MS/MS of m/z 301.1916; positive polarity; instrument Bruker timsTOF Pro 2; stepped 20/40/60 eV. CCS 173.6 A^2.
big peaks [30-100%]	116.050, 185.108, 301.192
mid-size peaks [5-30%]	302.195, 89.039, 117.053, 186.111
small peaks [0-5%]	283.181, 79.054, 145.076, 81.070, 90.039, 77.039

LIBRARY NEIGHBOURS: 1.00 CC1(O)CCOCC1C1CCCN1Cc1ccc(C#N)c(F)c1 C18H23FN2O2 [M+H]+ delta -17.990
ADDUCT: [M+H]+
CANDIDATE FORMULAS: C18H24N2O2 (+1.8 ppm), C15H28ClF3 (+3.9 ppm), C8H25FN8OS (-4.3 ppm), C17H29ClO2 (-4.3 ppm), C16H23F3N2 (+10.0 ppm); 17 CHNOPSFCl formulas within 10 ppm
FORMULA: C18H24N2O2
PRECURSOR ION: C18H25N2O2+
SMILES: CC1(O)CCOCC1C1CCCN1Cc1ccc(C#N)cc1
